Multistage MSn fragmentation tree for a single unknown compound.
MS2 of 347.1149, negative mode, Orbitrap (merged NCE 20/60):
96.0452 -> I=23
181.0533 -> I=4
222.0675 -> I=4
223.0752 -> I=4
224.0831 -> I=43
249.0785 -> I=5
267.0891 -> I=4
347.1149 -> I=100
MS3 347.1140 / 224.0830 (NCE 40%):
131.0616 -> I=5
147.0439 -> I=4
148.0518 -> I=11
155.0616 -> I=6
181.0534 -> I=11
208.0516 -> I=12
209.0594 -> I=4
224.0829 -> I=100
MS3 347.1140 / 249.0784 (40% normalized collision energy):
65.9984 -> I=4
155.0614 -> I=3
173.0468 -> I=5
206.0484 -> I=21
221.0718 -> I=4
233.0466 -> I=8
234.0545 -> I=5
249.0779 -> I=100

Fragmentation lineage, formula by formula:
C19H15N4O3-, minus C6H5NO2 gives C13H10N3O-
C19H15N4O3-, minus C5H6O2 gives C14H9N4O-
ADDUCT: [M-H]-
FORMULA: C19H16N4O3
SMILES: Cc1nn(-c2ccccc2)c2[nH]cc(C(=O)NCc3ccco3)c(=O)c12
